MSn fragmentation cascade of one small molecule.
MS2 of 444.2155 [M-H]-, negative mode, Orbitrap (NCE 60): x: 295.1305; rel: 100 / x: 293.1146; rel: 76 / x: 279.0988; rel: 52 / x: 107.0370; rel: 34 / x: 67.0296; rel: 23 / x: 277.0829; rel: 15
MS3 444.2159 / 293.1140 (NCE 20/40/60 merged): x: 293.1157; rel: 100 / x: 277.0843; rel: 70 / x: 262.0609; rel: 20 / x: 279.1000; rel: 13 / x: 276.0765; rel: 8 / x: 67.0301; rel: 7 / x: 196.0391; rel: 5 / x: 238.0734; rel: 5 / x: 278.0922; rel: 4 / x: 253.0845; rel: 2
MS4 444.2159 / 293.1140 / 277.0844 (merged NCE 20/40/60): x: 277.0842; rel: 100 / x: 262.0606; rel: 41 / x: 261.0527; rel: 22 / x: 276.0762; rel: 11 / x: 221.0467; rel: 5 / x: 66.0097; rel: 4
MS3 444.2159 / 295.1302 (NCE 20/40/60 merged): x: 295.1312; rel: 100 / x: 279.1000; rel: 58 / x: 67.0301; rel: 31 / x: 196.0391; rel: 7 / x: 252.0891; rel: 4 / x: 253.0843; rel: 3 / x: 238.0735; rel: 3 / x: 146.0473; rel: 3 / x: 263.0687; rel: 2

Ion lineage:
C24H26N7O2-, minus C9H13NO gives C15H13N6O-, minus CH4 gives C14H9N6O-
C24H26N7O2-, minus C9H11NO gives C15H15N6O-
1. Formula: C24H27N7O2
2. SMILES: COc1cccc(Nc2nc(N3CCN(c4ccccc4OC)CC3)nc3c2cnn3C)c1
